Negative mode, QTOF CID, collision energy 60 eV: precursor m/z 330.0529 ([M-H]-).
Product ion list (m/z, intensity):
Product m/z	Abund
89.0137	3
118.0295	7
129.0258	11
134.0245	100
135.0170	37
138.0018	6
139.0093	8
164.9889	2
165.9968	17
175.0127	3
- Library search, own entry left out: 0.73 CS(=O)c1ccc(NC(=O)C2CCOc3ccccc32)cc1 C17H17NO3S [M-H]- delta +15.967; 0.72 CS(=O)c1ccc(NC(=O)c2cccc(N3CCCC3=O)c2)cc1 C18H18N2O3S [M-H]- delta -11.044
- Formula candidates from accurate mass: C13H12F3N3O2S (-0.2 ppm), C12H23Cl2NOS2 (+1.1 ppm), C11H14F4NO4P (+1.6 ppm); 84 CHNOPSFCl formulas within 10 ppm
- What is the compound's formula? C13H12F3N3O2S
- Candidate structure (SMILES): CS(=O)c1cccc(NC(=O)Cn2ccc(C(F)(F)F)n2)c1
- What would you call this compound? N-(3-methanesulfinylphenyl)-2-[3-(trifluoromethyl)-1H-pyrazol-1-yl]acetamide
